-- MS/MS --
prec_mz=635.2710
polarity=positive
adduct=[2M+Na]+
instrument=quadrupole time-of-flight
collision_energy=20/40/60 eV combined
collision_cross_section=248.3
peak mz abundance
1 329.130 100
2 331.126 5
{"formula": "C16H22N2O2S"}
